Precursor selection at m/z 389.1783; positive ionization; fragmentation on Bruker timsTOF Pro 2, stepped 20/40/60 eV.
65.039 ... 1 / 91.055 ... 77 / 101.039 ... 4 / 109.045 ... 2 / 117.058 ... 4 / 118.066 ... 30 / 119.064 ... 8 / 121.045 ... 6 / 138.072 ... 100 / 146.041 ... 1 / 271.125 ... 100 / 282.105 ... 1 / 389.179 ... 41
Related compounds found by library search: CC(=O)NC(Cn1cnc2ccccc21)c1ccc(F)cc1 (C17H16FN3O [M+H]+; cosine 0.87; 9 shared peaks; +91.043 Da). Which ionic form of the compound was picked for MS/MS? [M+H]+. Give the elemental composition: C23H21FN4O. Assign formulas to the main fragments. 271.125 C16H16FN2O+, 138.072 C8H9FN+, 121.045 C8H6F+, 101.039 C8H5+. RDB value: 15. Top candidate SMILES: O=C(NCc1ccccc1)NC(Cn1cnc2ccccc21)c1ccc(F)cc1.
